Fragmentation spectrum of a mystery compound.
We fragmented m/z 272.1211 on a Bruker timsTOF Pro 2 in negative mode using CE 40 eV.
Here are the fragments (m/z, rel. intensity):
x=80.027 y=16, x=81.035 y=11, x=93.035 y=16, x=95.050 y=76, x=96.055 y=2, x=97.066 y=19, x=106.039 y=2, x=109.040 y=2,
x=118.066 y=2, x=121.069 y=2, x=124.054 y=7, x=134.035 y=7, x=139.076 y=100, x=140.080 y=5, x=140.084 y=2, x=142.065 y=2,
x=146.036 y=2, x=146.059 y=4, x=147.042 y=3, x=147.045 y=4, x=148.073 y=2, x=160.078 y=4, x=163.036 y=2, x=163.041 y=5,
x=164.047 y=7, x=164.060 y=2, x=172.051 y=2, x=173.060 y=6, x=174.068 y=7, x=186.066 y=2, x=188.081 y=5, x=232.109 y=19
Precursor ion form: [M-H]-
What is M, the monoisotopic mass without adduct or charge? 273.1289
Base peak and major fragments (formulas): 232.109 C12H14N3O2-, 188.081 C10H10N3O-, 164.047 C7H6N3O2-, 134.035 C6H4N3O-, 97.066 C6H9O-, 95.050 C6H7O-, 93.035 C6H5O-, 81.035 C5H5O-
Give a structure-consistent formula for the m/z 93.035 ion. C6H5O-
From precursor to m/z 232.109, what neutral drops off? F2H2
Which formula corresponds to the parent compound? C12H17F2N3O2
What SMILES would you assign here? Cc1[nH]nc(C(F)F)c1NC(=O)C1OC(C)CC1C
